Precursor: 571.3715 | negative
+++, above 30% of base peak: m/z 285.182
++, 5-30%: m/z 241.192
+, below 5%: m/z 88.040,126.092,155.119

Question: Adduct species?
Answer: [2M-H]-
Question: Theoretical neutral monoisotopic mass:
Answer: 286.1893
Question: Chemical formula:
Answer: C14H26N2O4
Question: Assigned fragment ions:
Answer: 285.182 C14H25N2O4-, 241.192 C13H25N2O2-, 88.040 C3H6NO2-
Question: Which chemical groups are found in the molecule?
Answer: carboxylic acid, amide, tertiary amine, morpholine
Question: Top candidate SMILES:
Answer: O=C(C(C(C)C)N1CC(C)OC(C)C1)N(C)CC(=O)O
Question: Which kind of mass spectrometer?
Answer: Bruker timsTOF Pro 2
Question: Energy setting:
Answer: 20/40/60 eV combined
Question: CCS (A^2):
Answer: 242.5
